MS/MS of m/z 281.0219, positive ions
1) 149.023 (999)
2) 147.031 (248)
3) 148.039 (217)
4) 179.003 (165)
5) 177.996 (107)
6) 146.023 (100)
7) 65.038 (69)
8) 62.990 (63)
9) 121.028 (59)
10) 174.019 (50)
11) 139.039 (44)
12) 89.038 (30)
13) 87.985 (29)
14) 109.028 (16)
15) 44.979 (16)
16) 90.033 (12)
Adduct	[M+H]+
Candidate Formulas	C9H10FO7P (-0.7 ppm), C11H8N2O5S (-2.7 ppm), C11H11ClF2O2S (+3.5 ppm); 30 CHNOPSFCl formulas within 5 ppm
Formula	C11H8N2O5S
Fragments	174.019 C9H4NO3+, 121.028 C7H5O2+, 65.038 C5H5+, 62.990 CH3OS+
Groups	carboxylic acid, thioether, benzene ring
Smiles	O=C(O)CSc1nnc(-c2ccc3c(c2)OCO3)o1
Instrument	Orbitrap ID-X
Collision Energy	NCE 60%
